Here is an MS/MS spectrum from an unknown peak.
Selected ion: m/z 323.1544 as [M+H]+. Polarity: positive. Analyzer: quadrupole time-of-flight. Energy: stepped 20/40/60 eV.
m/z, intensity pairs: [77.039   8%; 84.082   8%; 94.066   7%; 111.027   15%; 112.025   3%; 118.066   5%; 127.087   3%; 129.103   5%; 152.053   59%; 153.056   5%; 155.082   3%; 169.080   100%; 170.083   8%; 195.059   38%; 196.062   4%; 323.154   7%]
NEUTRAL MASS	322.1463
PRECURSOR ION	C15H23N4O2S+
FRAGMENTS	195.059 C9H11N2OS+, 169.080 C8H13N2S+, 152.053 C8H10NS+, 129.103 C6H13N2O+, 111.027 C6H7S+, 94.066 C6H8N+, 84.082 C5H10N+, 77.039 C6H5+
DIAGNOSTIC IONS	84.082 = tetrahydropyridinium (piperidine type)
FORMULA	C15H22N4O2S
RDBE	7
GROUPS	lactam; urea; pyrrolidine; thiazole
SMILES	Cc1nc(C2CCCN2C(=O)NC2C(=O)NCCC2C)cs1
